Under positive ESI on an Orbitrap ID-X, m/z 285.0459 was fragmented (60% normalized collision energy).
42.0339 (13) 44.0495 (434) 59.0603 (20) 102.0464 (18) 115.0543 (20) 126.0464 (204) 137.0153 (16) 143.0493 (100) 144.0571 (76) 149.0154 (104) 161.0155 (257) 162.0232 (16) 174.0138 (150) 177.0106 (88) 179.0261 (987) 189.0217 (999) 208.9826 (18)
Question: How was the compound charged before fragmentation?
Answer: [M+H]+
Question: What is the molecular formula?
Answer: C12H13ClN2O2S
Question: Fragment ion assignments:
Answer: 161.0155 C10H6Cl+; 126.0464 C10H6+; 44.0495 C2H6N+
Question: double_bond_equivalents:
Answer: 7
Question: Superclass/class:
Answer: Naphthalene sulfonic acids and derivatives
Question: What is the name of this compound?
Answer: N-(2-Aminoethyl)-5-chloronaphthalene-1-sulfonamide
Question: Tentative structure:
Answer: S(=O)(=O)(NCCN)c1cccc2c(Cl)cccc12
